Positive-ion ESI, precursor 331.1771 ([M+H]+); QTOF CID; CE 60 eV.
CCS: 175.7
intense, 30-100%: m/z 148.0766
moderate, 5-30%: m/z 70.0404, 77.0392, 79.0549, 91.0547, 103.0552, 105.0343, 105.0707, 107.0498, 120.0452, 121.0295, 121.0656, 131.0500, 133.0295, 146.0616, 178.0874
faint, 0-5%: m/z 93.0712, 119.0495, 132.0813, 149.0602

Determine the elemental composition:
C17H22N4O3
Assigned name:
4-{[1-(2-methylpropyl)-1H-1,2,4-triazol-5-yl]methyl}-2,3,4,5-tetrahydro-1,4-benzoxazepine-5-carboxylic acid
Connectivity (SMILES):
CC(C)Cn1ncnc1CN1CCOc2ccccc2C1C(=O)O
